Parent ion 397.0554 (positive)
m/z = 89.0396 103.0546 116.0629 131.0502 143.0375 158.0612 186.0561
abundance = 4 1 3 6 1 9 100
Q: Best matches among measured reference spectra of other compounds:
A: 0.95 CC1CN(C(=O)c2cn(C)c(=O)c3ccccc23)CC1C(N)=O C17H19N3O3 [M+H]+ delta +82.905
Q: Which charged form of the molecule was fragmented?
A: [M+H]+
Q: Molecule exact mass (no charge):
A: 396.0473
Q: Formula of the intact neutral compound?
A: C20H17BrN2O2
Q: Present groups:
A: amide, benzene ring, pyridine, aryl bromide
Q: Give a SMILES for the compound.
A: Cn1cc(C(=O)NC2CC2c2ccccc2Br)c2ccccc2c1=O
Q: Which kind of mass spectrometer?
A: Bruker timsTOF Pro 2
Q: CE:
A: 40 eV
Q: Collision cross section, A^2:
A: 185.2
